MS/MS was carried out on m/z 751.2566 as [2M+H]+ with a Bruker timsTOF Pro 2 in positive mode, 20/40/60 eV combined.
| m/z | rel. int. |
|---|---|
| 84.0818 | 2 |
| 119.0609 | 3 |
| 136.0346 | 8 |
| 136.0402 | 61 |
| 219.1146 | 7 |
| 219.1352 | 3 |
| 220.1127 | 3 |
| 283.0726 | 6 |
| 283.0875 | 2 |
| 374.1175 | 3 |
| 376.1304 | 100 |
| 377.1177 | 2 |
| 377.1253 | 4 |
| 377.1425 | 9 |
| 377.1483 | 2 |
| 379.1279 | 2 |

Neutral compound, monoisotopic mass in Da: 375.1253. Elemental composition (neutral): C18H21N3O4S. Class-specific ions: 84.0818 = tetrahydropyridinium (piperidine type). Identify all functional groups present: amide; methoxy; aniline nitrogen; sulfonamide; benzene ring; pyridine; piperidine. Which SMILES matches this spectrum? n1cccc(C(=O)N2CCCC(S(=O)(=O)Nc3ccccc3)C2)c1OC.
